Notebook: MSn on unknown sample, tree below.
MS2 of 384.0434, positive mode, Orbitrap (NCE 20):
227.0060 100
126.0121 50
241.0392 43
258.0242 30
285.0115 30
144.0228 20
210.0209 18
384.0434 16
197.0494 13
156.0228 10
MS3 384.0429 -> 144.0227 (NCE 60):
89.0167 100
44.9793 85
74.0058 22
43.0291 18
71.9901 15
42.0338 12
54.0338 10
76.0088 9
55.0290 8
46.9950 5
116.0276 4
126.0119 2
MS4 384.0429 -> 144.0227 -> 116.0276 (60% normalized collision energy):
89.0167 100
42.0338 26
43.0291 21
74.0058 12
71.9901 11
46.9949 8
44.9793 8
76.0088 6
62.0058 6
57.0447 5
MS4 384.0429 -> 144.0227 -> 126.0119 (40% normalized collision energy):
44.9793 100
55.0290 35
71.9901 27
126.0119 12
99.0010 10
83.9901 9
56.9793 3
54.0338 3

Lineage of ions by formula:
C13H14N5O5S2+ -(C9H8N2O4S)-> C4H6N3OS+ -(CO)-> C3H6N3S+
C13H14N5O5S2+ -(C9H8N2O4S)-> C4H6N3OS+ -(H2O)-> C4H4N3S+
1. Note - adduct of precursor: [M+H]+
2. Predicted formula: C13H13N5O5S2
3. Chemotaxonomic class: Organoheterocyclic compounds > Lactams > Beta lactams
4. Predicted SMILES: c1(N)nc(C(=NOC)C(=O)NC2C(=O)N3C(C(=O)O)=CCSC23)cs1
5. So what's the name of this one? ceftizoxime
